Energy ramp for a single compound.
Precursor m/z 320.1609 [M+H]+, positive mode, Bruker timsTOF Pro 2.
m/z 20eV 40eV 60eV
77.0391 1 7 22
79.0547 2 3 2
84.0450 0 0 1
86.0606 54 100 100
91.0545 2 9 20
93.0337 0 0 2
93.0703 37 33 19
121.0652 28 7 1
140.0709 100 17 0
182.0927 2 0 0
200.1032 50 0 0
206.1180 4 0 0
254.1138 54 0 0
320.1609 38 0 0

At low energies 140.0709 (C7H10NO2+) dominates the spectrum; 86.0606 (C4H8NO+) does so at high energies.
- For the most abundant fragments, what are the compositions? 254.1138 C11H16N3O4+; 200.1032 C8H14N3O3+; 140.0709 C7H10NO2+; 121.0652 C8H9O+; 93.0703 C7H9+; 91.0545 C7H7+; 86.0606 C4H8NO+; 77.0391 C6H5+
- Suggest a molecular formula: C16H21N3O4
- Annotated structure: COCc1nc(C2COCCN2C(=O)C2CC3C=CC2C3)no1
